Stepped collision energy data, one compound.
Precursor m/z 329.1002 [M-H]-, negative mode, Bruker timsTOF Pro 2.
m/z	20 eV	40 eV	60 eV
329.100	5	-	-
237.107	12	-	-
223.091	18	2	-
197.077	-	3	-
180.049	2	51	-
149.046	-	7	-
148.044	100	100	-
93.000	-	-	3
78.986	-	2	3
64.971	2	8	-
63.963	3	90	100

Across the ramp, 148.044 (C5H10NO2S-) is the base peak at the low end and 63.963 (O2S-) at the high end.
fragments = 237.107 C12H17N2OS-; 223.091 C11H15N2OS-; 180.049 C9H10NOS-; 148.044 C5H10NO2S-; 63.963 O2S-
formula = C14H22N2O3S2
smiles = CC1CN(C(=O)NCC(C)(C)c2cccs2)CCS1(=O)=O
